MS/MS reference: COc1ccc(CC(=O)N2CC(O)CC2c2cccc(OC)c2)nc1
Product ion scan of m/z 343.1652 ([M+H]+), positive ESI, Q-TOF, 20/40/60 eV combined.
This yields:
Ion m/z	I	Ion
103.055	4	C8H7+
105.071	5	C8H9+
118.030	2	C7H4NO+
120.058	7	C8H8O+
123.069	9	C7H9NO+
135.081	15	C9H11O+
144.058	8	C10H8O+
150.056	24	C8H8NO2+
159.081	3	C11H11O+
202.087	3	C12H12NO2+
343.167	100	C19H23N2O4+
CCS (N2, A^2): 180.3
